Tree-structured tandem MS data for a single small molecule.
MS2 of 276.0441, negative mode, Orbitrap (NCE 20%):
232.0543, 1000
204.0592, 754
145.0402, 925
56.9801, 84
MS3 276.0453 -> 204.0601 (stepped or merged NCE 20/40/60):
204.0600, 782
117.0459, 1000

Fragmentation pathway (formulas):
C12H10N3O3S- -(C2O3)-> C10H10N3S-
Which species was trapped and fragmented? [M-H]-
So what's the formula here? C12H11N3O3S
Suggested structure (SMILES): O=C(O)c1csc(CCNC(=O)c2ccccn2)n1
